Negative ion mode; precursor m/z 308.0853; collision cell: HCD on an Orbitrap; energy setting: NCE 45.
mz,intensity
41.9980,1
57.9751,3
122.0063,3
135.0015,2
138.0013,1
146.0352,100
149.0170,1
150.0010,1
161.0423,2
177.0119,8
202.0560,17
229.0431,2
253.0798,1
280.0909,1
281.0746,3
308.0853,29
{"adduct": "[M-H]-", "neutral_mass": "309.0936", "candidate_formulas": "C14H13F2N3O3 (+0.3 ppm), C10H17F5NO2P (+2.8 ppm), C8H19Cl2F2N5O (-2.9 ppm), C17H15N3OS (-3.3 ppm), C9H17ClFN7S (-4.2 ppm); 25 CHNOPSFCl formulas within 5 ppm", "formula": "C17H15N3OS", "smiles": "Cc1ccc(-c2csc(NC(=O)c3ccncc3)n2)cc1C"}
